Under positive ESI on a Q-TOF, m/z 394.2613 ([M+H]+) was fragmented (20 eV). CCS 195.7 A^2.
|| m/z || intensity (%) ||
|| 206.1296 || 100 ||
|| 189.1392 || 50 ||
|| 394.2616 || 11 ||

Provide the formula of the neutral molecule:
C23H31N5O
Exercise: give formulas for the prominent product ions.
206.1296 C11H16N3O+, 189.1392 C12H17N2+
Canonical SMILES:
Cn1cc(NC(=O)N2CCCN3c4ccccc4CC3C2)c(C2CCCCC2)n1
